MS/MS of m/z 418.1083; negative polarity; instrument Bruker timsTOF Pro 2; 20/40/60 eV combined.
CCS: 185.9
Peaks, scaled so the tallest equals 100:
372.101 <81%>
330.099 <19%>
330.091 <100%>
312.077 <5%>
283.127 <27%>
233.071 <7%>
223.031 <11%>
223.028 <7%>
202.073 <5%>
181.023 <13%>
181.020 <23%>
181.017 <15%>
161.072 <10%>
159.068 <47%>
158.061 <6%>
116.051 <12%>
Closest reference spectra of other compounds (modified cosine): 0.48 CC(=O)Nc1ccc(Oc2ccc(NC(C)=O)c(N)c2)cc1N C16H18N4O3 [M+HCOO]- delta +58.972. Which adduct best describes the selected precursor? [M+HCOO]-. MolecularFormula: C18H19N3O4S. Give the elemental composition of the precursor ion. C19H20N3O6S-. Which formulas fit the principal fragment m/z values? 372.101 C18H18N3O4S-; 330.091 C16H16N3O3S-; 181.020 C8H7NO2S-; 158.061 C10H8NO-; 116.051 C8H6N-. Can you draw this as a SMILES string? CC(=O)N1CCc2ccc(S(=O)(=O)N(C)c3ccc(C(N)=O)cc3)cc21.
